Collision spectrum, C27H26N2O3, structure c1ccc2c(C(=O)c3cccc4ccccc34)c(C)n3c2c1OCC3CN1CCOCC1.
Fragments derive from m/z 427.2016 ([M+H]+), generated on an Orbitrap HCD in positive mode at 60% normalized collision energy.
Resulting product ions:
- 70.065  20 C4H8N+
- 100.076  254 C5H10NO+
- 127.054  50 C10H7+
- 145.065  331
- 155.049  999 C11H7O+
- 200.071  25 C12H10NO2+
